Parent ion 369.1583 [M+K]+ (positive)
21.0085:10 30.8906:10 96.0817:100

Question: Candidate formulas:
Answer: C19H26N2O3 (+2.4 ppm), C17H31O4P (-2.6 ppm), C18H31ClO3 (-3.1 ppm), C24H26O (-9.8 ppm); 26 CHNOPSFCl formulas within 10 ppm
Question: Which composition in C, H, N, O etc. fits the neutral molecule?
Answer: C19H26N2O3
Question: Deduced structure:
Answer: CCNC(=O)CC1CCCCN1C(=O)c1cccc2c1CCOC2
Question: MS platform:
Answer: Bruker timsTOF Pro 2
Question: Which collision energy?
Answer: 60 eV
Question: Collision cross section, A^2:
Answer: 189.7
